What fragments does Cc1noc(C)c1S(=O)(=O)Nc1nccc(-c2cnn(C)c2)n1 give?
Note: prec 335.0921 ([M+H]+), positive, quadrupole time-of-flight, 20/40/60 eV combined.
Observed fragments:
High (30-100%): m/z 147.0668 [C7H7N4+] 238.0397 [C8H8N5O2S+] 335.0929 [C13H15N6O3S+]
Mid (5-30%): m/z 98.0604 [C5H8NO+] 117.9960 [C3H4NO2S+] 120.0560 132.0560 159.0673 [C8H7N4+] 174.0777 [C8H8N5+] 176.0931 [C8H10N5+] 256.0504
Low (0-5%): m/z 93.0449 105.0454 106.0403 108.0560 119.0482 134.0587 135.0666 160.0064 [C5H6NO3S+] 222.0446 [C8H8N5OS+]
Ion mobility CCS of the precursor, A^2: 177.0
